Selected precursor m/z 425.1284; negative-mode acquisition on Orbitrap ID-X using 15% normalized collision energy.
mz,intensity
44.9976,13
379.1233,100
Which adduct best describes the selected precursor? [M+HCOO]-. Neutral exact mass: 380.1307. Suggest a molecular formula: C20H20N4O2S. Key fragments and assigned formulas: 379.1233 C20H19N4O2S-. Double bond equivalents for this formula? 13. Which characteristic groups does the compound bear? amide; methoxy; aniline nitrogen; benzene ring. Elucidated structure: s1c(-c2ccc(NC(=O)C3CC3)cc2)nnc1N(C)c1ccc(OC)cc1.
